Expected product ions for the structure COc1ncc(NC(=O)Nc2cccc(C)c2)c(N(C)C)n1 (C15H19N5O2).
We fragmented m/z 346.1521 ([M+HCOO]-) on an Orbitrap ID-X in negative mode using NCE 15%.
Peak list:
44.998	83
106.066	57
152.069	7
167.093	59
268.119	84
300.146	100
